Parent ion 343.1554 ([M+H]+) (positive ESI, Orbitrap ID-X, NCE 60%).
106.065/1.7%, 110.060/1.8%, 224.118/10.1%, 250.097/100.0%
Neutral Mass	342.1481
Candidate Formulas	C21H18N4O (+0.2 ppm), C13H22N6O3S (+2.1 ppm), C19H23N2O2P (-4.7 ppm); 28 CHNOPSFCl formulas within 5 ppm
Formula	C21H18N4O
Smiles	Cc1ccn2cc(-c3cccc(NC(=O)Nc4ccccc4)c3)nc2c1
